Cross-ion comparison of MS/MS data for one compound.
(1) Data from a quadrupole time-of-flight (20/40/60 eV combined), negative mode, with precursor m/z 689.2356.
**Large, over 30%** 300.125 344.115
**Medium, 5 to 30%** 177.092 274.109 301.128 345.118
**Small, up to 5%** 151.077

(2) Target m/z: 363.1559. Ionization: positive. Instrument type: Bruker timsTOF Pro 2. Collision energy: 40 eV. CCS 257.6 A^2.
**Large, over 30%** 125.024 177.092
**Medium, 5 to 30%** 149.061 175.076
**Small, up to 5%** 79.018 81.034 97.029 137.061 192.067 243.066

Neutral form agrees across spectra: 345.1214 from 689.2356 as [2M-H]-, 345.1221 from 363.1559 as [M+NH4]+.
Q: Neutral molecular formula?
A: C18H19NO6
Q: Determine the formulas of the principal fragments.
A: from the [M+NH4]+ precursor, 177.092 C11H13O2+; 175.076 C11H11O2+; 149.061 C9H9O2+; 125.024 C6H5O3+; 97.029 C5H5O2+
Q: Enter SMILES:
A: CC(C)(C(=O)NCc1ccc(C(=O)O)o1)c1ccc2c(c1)OCCO2
